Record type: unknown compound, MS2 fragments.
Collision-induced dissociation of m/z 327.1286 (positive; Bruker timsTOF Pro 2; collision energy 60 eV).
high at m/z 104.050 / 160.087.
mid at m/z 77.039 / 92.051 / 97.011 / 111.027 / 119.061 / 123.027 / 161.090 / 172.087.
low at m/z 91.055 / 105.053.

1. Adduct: [M+H]+
2. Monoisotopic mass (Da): 326.1201
3. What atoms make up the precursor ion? C17H19N4OS+
4. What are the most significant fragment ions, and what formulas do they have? 172.087 C10H10N3+; 160.087 C9H10N3+; 111.027 C6H7S+; 97.011 C5H5S+; 77.039 C6H5+
5. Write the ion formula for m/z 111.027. C6H7S+
6. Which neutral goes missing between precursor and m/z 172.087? C7H9NOS
7. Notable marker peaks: 77.039 = phenyl
8. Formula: C17H18N4OS
9. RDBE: 11
10. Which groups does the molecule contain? amide, benzene ring, thiophene
11. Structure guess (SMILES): Cc1nc(-c2ccccc2)n(CC(=O)NCCc2cccs2)n1
